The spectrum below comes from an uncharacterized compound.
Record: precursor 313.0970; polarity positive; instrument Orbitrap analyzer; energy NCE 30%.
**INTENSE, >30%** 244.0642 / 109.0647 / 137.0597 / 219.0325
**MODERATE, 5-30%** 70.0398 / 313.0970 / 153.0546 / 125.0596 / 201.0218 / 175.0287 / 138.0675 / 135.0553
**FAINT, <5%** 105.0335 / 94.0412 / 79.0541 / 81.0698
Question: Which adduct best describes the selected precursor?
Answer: [M+H]+
Question: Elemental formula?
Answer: C12H16N4O4S
Question: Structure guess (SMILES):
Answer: COc1ccc(S(=O)(=O)NCCn2cncn2)cc1OC
